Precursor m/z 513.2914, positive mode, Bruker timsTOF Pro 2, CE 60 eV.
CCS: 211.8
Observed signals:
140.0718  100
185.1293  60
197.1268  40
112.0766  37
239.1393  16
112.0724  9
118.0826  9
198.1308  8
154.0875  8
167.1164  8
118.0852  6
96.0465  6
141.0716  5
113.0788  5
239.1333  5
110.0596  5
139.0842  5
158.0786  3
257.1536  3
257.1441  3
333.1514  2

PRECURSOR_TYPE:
[2M+H]+
Formula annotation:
C12H20N2O4
Rings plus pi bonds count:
4
Which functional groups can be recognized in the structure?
carboxylic acid; amide; lactam
Resolved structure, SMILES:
CCN(CCC(=O)O)C(=O)C1CCN(C)C(=O)C1
